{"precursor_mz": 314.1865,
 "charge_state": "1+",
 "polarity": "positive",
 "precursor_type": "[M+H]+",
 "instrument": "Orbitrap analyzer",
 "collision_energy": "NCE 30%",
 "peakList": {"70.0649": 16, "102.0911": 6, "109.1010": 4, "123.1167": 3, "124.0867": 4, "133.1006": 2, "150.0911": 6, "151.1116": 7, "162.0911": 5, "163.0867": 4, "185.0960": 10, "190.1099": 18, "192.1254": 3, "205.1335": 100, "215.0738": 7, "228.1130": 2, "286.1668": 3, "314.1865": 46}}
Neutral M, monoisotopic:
313.1790
From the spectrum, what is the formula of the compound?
C18H23N3O2
Give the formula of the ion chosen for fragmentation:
C18H24N3O2+
Major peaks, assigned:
205.1335 C12H17N2O+, 190.1099 C11H14N2O+, 70.0649 C4H8N+
Total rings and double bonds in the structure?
9
What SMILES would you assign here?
COc1ccccc1N1CCN(Cc2cc(C3CC3)on2)CC1
Proposed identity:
1-[(5-cyclopropyl-1,2-oxazol-3-yl)methyl]-4-(2-methoxyphenyl)piperazine
